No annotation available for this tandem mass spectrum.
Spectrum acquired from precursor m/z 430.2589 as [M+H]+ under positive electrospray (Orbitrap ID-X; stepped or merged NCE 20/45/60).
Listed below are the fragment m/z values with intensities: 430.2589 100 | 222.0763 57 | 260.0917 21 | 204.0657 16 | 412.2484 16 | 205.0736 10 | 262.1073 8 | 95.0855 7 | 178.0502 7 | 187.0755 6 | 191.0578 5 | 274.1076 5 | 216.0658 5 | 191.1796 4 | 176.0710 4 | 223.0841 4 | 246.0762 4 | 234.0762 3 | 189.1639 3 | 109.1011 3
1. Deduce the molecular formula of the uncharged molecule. C25H35NO5
2. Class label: Isoindolines
3. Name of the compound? Stachybotramide
4. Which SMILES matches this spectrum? C1(C)(C)C(O)CCC2(C)C1CCC(C)C21Cc2c(O)cc3c(c2O1)CN(CCO)C3=O
